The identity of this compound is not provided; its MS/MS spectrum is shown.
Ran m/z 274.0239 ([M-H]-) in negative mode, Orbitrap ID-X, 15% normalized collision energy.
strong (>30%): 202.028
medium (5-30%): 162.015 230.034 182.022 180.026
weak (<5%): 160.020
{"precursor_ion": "C10H4F4N3O2-", "neutral_losses": "CO2 (carbon dioxide) to 230.034", "formula": "C10H5F4N3O2", "smiles": "O=C(O)c1nnn(-c2ccc(F)cc2)c1C(F)(F)F"}
